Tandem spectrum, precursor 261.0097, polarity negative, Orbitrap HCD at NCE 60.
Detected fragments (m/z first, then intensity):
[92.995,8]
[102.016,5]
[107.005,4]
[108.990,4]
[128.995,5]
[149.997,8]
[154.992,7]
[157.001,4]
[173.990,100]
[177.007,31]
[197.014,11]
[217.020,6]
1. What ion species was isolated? [M-H]-
2. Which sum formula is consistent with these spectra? C7H4F6N2O2
3. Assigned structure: Cn1nc(C(F)(F)F)c(C(=O)O)c1C(F)(F)F
4. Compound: 1-methyl-3,5-bis(trifluoromethyl)-1H-pyrazole-4-carboxylic acid
